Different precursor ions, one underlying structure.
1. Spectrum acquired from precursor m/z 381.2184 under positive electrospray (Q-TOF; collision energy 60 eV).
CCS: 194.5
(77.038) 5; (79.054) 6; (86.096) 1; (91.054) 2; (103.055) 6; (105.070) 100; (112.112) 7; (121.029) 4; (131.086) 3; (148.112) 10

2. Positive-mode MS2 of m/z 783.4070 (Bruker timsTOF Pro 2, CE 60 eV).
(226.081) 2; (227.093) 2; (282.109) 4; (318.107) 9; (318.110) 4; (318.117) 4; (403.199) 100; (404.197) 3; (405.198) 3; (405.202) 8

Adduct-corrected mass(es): 380.2111 from 381.2184 as [M+H]+, 380.2089 from 783.4070 as [2M+Na]+.
{"formula": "C23H28N2O3", "fragments": "from the [2M+Na]+ precursor, 403.199 C23H28N2NaO3+, 318.110 C18H17NNaO3+", "smiles": "CC(Oc1ccccc1C(=O)N1CCCCC1)C(=O)NCCc1ccccc1"}
